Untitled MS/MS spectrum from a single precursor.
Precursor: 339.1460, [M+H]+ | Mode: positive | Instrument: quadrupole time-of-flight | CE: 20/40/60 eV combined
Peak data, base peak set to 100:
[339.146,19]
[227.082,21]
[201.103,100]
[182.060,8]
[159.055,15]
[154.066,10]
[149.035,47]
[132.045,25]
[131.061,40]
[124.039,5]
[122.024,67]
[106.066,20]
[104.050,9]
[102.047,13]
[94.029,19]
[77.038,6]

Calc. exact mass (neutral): 338.1379. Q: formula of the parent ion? C18H19N4O3+. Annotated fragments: 201.103 C12H13N2O+; 149.035 C7H5N2O2+; 132.045 C8H6NO+; 131.061 C8H7N2+; 122.024 C6H4NO2+. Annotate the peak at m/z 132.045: C8H6NO+. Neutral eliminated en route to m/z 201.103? C6H6N2O2. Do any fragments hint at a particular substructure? 77.038 = phenyl. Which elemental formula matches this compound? C18H18N4O3. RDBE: 12. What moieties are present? amide; benzene ring; pyridine. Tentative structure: CCCc1nc(C(NC(=O)c2ccc(O)nc2)c2ccccc2)no1. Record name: 6-hydroxy-N-[phenyl(5-propyl-1,2,4-oxadiazol-3-yl)methyl]pyridine-3-carboxamide.
